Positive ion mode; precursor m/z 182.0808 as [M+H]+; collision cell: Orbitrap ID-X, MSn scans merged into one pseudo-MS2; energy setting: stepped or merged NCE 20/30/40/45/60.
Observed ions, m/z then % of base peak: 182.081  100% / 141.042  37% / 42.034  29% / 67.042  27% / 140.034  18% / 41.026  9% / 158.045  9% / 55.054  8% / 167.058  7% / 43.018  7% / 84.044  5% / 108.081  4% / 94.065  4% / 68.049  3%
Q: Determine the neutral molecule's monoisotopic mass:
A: 181.0739
Q: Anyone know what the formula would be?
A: C9H11NO3
Q: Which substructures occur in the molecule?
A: carboxylic acid
Q: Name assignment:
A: 2-(cyclopropylmethyl)-4-methyl-1,3-oxazole-5-carboxylic acid
Q: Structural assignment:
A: Cc1nc(CC2CC2)oc1C(=O)O
